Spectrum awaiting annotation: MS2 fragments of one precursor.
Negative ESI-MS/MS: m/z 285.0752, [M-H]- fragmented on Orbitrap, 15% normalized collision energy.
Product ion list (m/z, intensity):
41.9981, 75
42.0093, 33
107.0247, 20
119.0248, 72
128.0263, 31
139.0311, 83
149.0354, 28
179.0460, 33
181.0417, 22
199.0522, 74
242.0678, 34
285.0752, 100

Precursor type [M-H]-; M(neutral) = 285.0752 + 1.0073 = 286.0825 Da.
For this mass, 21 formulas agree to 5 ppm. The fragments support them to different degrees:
C9H11FN6O4 -0.4 ppm, 93%
C7H13F3N6OS +0.4 ppm, 69%
C10H15N4O4P -2.2 ppm, 93%
C11H15ClN4O3 -2.8 ppm, 77%
C12H10N6O3 +3.6 ppm, 79%
Product-ion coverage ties C9H11FN6O4 with C10H15N4O4P; formula assigned as C9H11FN6O4 (-0.4 ppm, RDBE 7).
Observed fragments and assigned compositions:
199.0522 C8H8FN2O3-, loss of CH2N4O
181.0417 C8H6FN2O2-, loss of CH4N4O2
139.0311 C6H4FN2O-, loss of C3H6N4O3
128.0263 C4H3FN3O-, loss of C5H7N3O3
107.0247 C5H3N2O-, loss of C4H7FN4O3
42.0093 N3-, loss of C9H10FN3O4
41.9981 CNO-, loss of C8H10FN5O3; cyanate
Fragment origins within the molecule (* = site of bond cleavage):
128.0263 *n1cc(F)c(N)nc1=O
Identified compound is 3'-Azido-3'-deoxy-5-fluorocytidine; C9H11FN6O4; [N-]=[N+]=NC1C(CO)OC(n2cc(F)c(N)nc2=O)C1O
